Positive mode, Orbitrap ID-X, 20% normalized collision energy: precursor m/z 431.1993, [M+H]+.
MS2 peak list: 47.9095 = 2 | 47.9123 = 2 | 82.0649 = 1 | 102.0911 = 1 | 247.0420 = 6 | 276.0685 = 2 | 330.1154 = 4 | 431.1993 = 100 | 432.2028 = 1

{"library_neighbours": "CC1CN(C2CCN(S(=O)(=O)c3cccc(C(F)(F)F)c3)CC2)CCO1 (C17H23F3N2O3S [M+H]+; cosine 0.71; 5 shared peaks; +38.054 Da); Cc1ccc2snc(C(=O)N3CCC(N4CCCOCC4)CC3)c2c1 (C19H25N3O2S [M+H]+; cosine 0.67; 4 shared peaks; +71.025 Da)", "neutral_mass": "430.1926", "formula": "C23H30N2O4S", "precursor_ion": "C23H31N2O4S+", "fragments": "330.1154 C18H20NO3S+, 247.0420 C13H11O3S+", "rdbe": "10", "smiles": "COC1CCN(C2CCN(S(=O)(=O)c3ccc(Oc4cccc(C)c4)cc3)CC2)C1"}
